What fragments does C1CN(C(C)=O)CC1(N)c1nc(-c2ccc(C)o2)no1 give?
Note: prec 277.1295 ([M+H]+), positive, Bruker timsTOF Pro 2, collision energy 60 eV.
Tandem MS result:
strong (>30%): 85.0766
medium (5-30%): 68.0503 83.0603 93.0458 96.0447 121.0402
weak (<5%): 78.0355 80.0510 94.0662 108.0451 123.0562 136.0845
